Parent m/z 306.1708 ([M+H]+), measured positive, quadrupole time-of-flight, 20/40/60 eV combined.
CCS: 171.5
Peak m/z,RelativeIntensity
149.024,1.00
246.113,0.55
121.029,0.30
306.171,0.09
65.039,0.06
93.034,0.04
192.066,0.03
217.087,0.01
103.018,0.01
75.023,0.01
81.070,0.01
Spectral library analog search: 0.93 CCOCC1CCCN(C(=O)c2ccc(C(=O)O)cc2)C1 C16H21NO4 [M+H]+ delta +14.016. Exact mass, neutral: 305.1627. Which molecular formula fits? C17H23NO4. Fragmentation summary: 246.113 C14H16NO3+, 149.024 C8H5O3+, 121.029 C7H5O2+, 93.034 C6H5O+, 65.039 C5H5+. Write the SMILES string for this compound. CCCOC1CCCN(C(=O)c2cccc(C(=O)O)c2)CC1. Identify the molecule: 3-(4-propoxyazepane-1-carbonyl)benzoic acid.
